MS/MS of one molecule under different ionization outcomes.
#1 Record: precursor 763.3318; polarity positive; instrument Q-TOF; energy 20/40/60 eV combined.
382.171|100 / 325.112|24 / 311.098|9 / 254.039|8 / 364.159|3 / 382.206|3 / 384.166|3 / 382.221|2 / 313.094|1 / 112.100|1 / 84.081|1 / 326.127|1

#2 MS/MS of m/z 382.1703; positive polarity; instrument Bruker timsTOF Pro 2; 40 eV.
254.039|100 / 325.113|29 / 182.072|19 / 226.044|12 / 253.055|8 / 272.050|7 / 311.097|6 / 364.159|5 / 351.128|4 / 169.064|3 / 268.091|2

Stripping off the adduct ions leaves 381.1623 from 763.3318 as [2M+H]+, 381.1630 from 382.1703 as [M+H]+.
Top-ranked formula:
C20H23N5OS
Note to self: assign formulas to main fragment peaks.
from the [2M+H]+ precursor, 382.171 C20H24N5OS+; 364.159 C20H22N5S+; 325.112 C17H17N4OS+; 254.039 C13H8N3OS+
Putative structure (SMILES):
CC1CN(C(=O)c2csc(-c3cnn(-c4ccccc4)c3)n2)C(C)CN1C
